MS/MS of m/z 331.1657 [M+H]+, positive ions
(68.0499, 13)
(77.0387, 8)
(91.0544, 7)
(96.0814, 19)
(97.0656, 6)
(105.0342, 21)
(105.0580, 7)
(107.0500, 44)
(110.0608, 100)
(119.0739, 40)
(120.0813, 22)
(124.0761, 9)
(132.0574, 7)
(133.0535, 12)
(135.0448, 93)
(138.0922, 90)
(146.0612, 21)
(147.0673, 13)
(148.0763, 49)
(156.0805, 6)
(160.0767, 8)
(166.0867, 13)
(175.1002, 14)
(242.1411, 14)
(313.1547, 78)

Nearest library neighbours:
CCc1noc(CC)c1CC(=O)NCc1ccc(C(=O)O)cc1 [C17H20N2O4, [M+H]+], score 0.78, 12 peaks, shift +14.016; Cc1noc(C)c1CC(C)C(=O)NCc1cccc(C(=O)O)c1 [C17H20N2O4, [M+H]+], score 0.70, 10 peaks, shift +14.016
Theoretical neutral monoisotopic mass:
330.1580
Molecular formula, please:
C18H22N2O4
Give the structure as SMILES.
Cc1noc(C)c1CC(C)C(=O)N(C)Cc1ccc(C(=O)O)cc1
MS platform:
Bruker timsTOF Pro 2
Collision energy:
40 eV
Collision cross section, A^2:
166.0
